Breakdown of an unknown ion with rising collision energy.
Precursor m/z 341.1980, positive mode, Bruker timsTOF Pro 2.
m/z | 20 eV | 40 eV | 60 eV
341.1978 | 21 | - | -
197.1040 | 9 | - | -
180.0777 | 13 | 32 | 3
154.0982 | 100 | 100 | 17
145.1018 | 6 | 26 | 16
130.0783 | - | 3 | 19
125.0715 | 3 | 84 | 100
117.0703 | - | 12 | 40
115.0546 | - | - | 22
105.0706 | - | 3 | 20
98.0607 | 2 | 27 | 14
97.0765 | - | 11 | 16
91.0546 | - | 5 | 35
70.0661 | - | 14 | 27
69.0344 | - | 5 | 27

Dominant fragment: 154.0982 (C7H12N3O+) at low energy, 125.0715 (C6H9N2O+) at high energy.
Q: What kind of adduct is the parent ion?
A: [M+H]+
Q: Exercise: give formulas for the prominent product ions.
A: 180.0777 C8H10N3O2+; 154.0982 C7H12N3O+; 145.1018 C11H13+; 130.0783 C10H10+; 125.0715 C6H9N2O+; 117.0703 C9H9+; 115.0546 C9H7+; 105.0706 C8H9+
Q: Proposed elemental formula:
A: C19H24N4O2
Q: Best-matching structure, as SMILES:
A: Cc1noc(C2CCN(C(=O)NC3CCc4ccccc4CC3)C2)n1
